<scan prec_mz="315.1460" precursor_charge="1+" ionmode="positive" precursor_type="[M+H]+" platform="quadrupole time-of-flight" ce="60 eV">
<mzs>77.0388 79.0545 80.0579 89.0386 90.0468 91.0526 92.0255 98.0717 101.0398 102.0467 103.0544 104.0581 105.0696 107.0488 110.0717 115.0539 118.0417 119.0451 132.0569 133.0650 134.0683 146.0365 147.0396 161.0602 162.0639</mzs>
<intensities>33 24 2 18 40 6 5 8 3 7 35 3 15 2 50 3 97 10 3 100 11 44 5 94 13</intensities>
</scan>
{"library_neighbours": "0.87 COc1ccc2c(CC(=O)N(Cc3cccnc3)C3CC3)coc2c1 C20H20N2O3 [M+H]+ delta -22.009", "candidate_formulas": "C16H18N4O3 (+2.7 ppm), C14H20F2N4S (+3.3 ppm), C11H19ClN8O (+5.4 ppm); 40 CHNOPSFCl formulas within 10 ppm", "formula": "C16H18N4O3", "fragments": "161.0602 C10H9O2+, 133.0650 C9H9O+, 110.0717 C5H8N3+, 105.0696 C8H9+, 103.0544 C8H7+, 90.0468 C7H6+, 89.0386 C7H5+, 77.0388 C6H5+", "diagnostic_ions": "77.0388 = phenyl", "name": "N-[(5-ethyl-1H-1,2,4-triazol-3-yl)methyl]-2-(6-methoxy-1-benzofuran-3-yl)acetamide", "smiles": "CCc1nc(CNC(=O)Cc2coc3cc(OC)ccc23)n[nH]1"}
